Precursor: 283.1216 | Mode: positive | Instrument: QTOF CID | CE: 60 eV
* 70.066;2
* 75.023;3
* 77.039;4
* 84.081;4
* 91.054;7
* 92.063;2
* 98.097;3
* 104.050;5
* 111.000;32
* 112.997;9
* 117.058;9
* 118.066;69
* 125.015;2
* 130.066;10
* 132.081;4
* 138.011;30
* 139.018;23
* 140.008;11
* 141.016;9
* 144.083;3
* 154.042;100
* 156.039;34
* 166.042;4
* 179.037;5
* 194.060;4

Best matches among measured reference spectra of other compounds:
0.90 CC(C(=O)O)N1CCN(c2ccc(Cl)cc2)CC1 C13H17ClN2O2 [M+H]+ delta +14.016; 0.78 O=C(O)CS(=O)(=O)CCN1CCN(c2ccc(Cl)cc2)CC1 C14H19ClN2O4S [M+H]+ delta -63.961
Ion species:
[M+H]+
Monoisotopic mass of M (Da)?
282.1135
Based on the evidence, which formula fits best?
C14H19ClN2O2
Exercise: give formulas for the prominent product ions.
154.042 C8H9ClN+; 138.011 C7H5ClN+; 130.066 C9H8N+; 118.066 C8H8N+; 111.000 C6H4Cl+
Write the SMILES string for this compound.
CCC(C(=O)O)N1CCN(c2ccc(Cl)cc2)CC1
